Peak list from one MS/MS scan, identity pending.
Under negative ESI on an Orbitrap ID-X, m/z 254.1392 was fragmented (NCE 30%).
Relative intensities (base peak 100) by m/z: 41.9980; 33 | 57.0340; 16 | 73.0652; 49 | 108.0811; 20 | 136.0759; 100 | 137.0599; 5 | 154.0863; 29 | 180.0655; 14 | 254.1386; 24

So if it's [M-H]-, the molecule itself is 254.1392 + 1.0073 = 255.1465 Da.
Within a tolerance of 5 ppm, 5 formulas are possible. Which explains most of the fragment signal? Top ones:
C8H22ClN5O2 +1.1 ppm, 24%
C11H23F2NOS -1.4 ppm, 42%
C7H22N5O3P +1.8 ppm, 92%
C13H21NO4 -2.3 ppm, 100%
C14H22FNS +3.0 ppm, 8%
C13H21NO4 explains the most fragment signal, so it is taken as the formula (-2.3 ppm, 4 rings plus double bonds).
Reading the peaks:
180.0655 C9H10NO3-, loss of C4H10O
154.0863 C8H12NO2-, loss of a Boc group, as isobutene + CO2 (C5H8O2)
136.0759 C8H10NO-, loss of C5H10O3
108.0811 C7H10N-, loss of C6H10O4
73.0652 C4H9O-, loss of C9H11NO3
57.0340 C3H5O-, loss of C10H15NO3
41.9980 CNO-, loss of C12H20O3; cyanate
Candidate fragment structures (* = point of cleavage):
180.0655 *C(=O)N1CCCC1(CC=C)C(=O)O
154.0863 *N1CCCC1(CC=C)C(=O)O
108.0811 *N1CCCC1(*)CC=C
73.0652 *OC(C)(C)C
Output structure C=CCC1(C(=O)O)CCCN1C(=O)OC(C)(C)C, formula C13H21NO4.
